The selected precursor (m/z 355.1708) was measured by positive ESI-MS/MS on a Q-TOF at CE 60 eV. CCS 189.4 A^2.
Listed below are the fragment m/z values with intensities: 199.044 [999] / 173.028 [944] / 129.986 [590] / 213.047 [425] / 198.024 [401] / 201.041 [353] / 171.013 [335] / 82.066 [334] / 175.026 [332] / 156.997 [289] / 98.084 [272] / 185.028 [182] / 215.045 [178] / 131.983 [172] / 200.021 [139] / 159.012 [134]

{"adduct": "[M+H]+", "formula": "C17H24ClFN4O", "smiles": "CC1CCCCN1C(=O)CN1CCN(c2ncc(Cl)cc2F)CC1"}
